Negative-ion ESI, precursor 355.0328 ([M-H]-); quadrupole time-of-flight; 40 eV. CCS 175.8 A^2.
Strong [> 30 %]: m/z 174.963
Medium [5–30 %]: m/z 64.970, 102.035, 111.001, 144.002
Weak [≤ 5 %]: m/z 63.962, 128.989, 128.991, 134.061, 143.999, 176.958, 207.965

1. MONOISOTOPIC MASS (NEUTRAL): 356.0398
2. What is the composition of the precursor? C15H13ClFN2O3S-
3. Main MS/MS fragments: 174.963 C6H4ClO2S-, 134.061 C8H8NO-, 111.001 C6H4Cl-, 102.035 C7H4N-, 64.970 HO2S-
4. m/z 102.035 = C7H4N-
5. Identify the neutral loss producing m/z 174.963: C9H9FN2O
6. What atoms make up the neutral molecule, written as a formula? C15H14ClFN2O3S
7. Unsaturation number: 9
8. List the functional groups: amide, sulfonamide, benzene ring, aryl fluoride, aryl chloride
9. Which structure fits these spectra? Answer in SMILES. CNC(=O)c1cccc(CNS(=O)(=O)c2cccc(Cl)c2F)c1
